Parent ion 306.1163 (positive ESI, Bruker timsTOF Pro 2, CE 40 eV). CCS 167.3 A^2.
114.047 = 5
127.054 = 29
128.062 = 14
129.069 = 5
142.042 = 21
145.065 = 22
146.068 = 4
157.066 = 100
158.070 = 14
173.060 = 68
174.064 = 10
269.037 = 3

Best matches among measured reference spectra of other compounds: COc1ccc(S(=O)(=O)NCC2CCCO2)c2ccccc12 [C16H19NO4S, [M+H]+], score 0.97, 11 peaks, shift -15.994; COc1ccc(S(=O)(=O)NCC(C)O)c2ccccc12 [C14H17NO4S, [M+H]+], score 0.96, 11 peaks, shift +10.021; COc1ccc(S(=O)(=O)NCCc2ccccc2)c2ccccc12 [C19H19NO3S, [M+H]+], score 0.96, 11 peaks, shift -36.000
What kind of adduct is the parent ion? [M+H]+
Formula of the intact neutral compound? C16H19NO3S
Functional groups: methoxy; sulfonamide; benzene ring
Which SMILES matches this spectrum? c1ccc2c(OC)ccc(S(=O)(=O)NC3CCCC3)c2c1
